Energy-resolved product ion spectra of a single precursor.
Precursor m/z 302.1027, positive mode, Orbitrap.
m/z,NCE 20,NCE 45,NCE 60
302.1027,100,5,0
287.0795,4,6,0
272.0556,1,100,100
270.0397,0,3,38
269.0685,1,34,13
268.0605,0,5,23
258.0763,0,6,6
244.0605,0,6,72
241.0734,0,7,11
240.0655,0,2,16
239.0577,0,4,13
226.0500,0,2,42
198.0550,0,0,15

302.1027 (C16H16NO5+) is most intense at low collision energy but is overtaken by 272.0556 (C14H10NO5+) at high collision energy.
adduct	[M+H]+
fragments	272.0556 C14H10NO5+; 269.0685 C15H11NO4+; 268.0605 C15H10NO4+; 244.0605 C13H10NO4+; 241.0734 C14H11NO3+; 240.0655 C14H10NO3+; 239.0577 C14H9NO3+; 226.0500 C13H8NO3+
formula	C16H15NO5
class	Organoheterocyclic compounds > Quinolines and derivatives > Benzoquinolines
smiles	COc1cc2c(c(O)c1OC)c(=O)c1cccc(O)c1n2C
name	1,5-dihydroxy-2,3-dimethoxy-10-methyl-9-acridone
main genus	Glycosmis
